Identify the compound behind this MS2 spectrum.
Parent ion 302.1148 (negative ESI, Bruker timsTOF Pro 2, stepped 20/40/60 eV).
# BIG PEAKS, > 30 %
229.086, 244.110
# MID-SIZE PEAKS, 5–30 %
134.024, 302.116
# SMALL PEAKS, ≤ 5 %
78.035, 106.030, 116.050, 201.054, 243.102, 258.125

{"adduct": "[M-H]-", "neutral_mass": "303.1219", "precursor_ion": "C15H16N3O4-", "fragments": "244.110 C13H14N3O2-, 134.024 C7H4NO2-, 106.030 C6H4NO-", "formula": "C15H17N3O4", "rdbe": "9", "groups": "carboxylic acid, amide, benzene ring, pyrazole", "smiles": "CCn1ccc(C(=O)N(C)c2ccc(OCC(=O)O)cc2)n1"}
